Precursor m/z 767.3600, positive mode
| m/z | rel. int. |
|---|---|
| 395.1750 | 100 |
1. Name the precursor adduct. [2M+Na]+
2. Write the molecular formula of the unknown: C21H25FN2O3
3. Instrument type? Bruker timsTOF Pro 2
4. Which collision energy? 40 eV
5. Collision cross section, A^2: 270.5
